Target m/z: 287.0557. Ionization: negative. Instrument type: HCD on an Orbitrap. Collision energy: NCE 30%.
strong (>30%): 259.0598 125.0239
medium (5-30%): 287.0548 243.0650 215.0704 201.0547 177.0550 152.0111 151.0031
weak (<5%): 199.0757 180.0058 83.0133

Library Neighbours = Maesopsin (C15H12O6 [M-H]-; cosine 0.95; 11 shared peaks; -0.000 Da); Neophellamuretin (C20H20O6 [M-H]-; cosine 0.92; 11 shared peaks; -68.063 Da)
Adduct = [M-H]-
Formula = C15H12O6
Precursor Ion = C15H11O6-
Fragments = 259.0598 C14H11O5-; 243.0650 C14H11O4-; 201.0547 C12H9O3-; 151.0031 C7H3O4-; 125.0239 C6H5O3-
